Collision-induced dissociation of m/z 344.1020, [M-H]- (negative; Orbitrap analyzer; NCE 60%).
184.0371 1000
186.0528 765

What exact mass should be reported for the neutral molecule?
345.1089
Formula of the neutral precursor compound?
C18H14F3N3O
Formula, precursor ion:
C18H13F3N3O-
Annotated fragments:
186.0528 C9H7F3N-; 184.0371 C9H5F3N-
How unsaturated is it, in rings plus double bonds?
12
What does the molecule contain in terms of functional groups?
amide; benzene ring; pyridine; trifluoromethyl
Elucidated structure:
O=C(Cc1c[nH]c2ncccc12)N1CCc2c1cccc2C(F)(F)F
